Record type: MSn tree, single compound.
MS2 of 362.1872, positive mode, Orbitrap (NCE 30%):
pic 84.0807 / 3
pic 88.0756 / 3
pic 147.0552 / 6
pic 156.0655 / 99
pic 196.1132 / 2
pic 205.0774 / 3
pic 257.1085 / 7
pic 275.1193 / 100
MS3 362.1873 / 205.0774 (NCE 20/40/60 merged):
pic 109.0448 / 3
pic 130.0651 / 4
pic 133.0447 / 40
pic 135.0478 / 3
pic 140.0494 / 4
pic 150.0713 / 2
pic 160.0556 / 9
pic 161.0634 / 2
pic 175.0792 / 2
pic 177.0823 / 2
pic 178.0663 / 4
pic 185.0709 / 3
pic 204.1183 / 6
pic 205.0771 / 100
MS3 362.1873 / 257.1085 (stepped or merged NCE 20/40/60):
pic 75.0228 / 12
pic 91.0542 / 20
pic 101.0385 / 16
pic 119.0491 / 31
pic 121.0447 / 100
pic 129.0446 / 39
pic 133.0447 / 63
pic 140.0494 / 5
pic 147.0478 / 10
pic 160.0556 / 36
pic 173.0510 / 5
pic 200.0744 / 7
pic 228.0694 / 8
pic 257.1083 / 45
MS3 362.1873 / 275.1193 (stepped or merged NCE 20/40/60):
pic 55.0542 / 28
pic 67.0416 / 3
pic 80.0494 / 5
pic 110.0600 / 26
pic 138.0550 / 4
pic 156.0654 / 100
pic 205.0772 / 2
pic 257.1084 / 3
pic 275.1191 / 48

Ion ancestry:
C19H25FN3O3+, minus C8H15NO2 gives C11H10FN2O+
C19H25FN3O3+, minus C4H11NO2 gives C15H14FN2O+
C19H25FN3O3+, minus C4H9NO gives C15H16FN2O2+
Adduct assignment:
[M+H]+
Neutral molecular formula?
C19H24FN3O3
SMILES:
C1COCCN1C(CNC(=O)c1coc(CCC)n1)c1ccc(F)cc1
